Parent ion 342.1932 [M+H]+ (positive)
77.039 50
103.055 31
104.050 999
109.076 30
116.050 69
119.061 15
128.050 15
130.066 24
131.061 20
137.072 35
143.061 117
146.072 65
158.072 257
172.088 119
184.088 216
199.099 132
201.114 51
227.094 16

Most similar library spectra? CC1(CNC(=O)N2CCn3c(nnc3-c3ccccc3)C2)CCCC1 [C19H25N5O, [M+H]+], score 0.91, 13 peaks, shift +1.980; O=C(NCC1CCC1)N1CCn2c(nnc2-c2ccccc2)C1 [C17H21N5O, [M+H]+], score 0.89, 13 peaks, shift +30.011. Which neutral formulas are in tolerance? C12H29Cl2N7 (-0.7 ppm), C18H23N5O2 (+2.2 ppm), C10H28ClN9S (-5.2 ppm), C16H33Cl2NO2 (-8.5 ppm); 32 CHNOPSFCl formulas within 10 ppm. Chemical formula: C18H23N5O2. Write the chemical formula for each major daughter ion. 199.099 C11H11N4+, 184.088 C11H10N3+, 172.088 C10H10N3+, 158.072 C9H8N3+, 143.061 C9H7N2+. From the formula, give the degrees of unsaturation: 10. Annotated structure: COC1(CNC(=O)N2CCn3c(nnc3-c3ccccc3)C2)CCC1. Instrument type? Bruker timsTOF Pro 2. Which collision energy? 60 eV. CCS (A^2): 182.8.
